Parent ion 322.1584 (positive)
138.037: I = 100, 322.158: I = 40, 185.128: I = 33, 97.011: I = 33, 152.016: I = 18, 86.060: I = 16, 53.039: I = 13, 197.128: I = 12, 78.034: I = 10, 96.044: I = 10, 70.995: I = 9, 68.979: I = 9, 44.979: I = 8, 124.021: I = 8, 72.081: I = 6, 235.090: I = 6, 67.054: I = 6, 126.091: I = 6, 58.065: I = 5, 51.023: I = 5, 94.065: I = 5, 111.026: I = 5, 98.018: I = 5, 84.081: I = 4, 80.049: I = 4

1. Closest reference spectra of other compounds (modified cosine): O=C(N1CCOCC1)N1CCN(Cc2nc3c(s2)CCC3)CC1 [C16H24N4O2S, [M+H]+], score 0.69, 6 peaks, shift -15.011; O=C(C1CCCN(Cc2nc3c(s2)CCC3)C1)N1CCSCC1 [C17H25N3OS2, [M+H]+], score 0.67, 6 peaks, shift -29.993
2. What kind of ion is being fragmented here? [M+H]+
3. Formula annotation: C16H23N3O2S
4. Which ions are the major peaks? 197.128 C10H17N2O2+; 185.128 C9H17N2O2+; 152.016 C7H6NOS+; 138.037 C7H8NS+; 96.044 C5H6NO+; 86.060 C4H8NO+; 78.034 C5H4N+; 53.039 C4H5+
5. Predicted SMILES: O=C(C1CN(Cc2nc3c(s2)CCC3)CCO1)N1CCCC1
6. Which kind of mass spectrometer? Orbitrap ID-X, MSn scans merged into one pseudo-MS2
7. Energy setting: merged NCE 20/30/40/45/60
